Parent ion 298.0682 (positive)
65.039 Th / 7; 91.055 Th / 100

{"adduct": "[M+H]+", "formula": "C12H15N3O2S2", "fragments": "91.055 C7H7+", "groups": "sulfonamide; benzene ring", "smiles": "CC(C)c1nnc(NS(=O)(=O)Cc2ccccc2)s1", "instrument": "Bruker timsTOF Pro 2", "collision_energy": "60 eV", "ccs": "160.7"}
